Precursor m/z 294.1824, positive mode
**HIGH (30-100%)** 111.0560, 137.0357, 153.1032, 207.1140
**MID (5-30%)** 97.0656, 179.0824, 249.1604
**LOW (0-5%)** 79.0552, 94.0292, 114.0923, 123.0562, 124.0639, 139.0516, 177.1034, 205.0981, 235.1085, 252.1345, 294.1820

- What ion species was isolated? [M+H]+
- Candidate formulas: C8H23N9OS (+1.7 ppm), C15H23N3O3 (+4.0 ppm), C13H20FN7 (-4.4 ppm); 14 CHNOPSFCl formulas within 10 ppm
- Elemental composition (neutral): C15H23N3O3
- Note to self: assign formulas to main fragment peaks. 207.1140 C11H15N2O2+, 179.0824 C9H11N2O2+, 153.1032 C8H13N2O+, 137.0357 C6H5N2O2+, 111.0560 C5H7N2O+
- Groups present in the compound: amide, primary amine, pyridine
- Structure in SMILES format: CCCOc1cncc(NC(=O)C(N)C2CCOCC2)c1
- Instrument: Bruker timsTOF Pro 2
- CE: 40 eV
